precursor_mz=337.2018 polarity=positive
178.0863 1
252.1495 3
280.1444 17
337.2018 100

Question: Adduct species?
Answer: [M+H]+
Question: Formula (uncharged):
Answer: C20H24N4O
Question: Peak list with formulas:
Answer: 280.1444 C17H18N3O+
Question: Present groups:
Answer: amide; benzene ring; piperidine
Question: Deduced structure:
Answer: Cc1ccccc1-c1ccc(N2CCC(C(=O)NC3CC3)CC2)nn1
Question: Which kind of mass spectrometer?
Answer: Orbitrap ID-X
Question: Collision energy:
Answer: NCE 20%
